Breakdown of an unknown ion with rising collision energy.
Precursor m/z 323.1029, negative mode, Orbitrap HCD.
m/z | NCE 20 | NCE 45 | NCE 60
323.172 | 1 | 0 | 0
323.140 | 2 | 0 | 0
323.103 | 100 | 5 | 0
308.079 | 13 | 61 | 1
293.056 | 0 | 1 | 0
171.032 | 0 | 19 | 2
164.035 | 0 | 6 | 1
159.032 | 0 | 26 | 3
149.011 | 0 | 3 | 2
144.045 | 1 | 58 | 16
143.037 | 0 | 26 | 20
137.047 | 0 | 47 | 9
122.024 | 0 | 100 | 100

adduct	[M-H]-
fragments	308.079 C17H12N2O4-, 171.032 C10H5NO2-, 144.045 C9H6NO-, 143.037 C9H5NO-, 137.047 C7H7NO2-
formula	C18H16N2O4
smiles	c1(C(=O)Nc2ccc(OC)cc2OC)c[nH]c2ccccc2c1=O
